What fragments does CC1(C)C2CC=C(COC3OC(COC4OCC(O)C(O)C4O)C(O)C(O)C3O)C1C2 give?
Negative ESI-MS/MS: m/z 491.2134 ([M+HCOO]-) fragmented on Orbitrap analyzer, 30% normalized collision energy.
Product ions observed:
abundant (above 30% of base peak): m/z 71.0135 89.0241 101.0241 131.0347 149.0453 161.0453 313.1640 445.2062
less abundant (5-30%): m/z 44.9978 59.0135 113.0245 191.0552
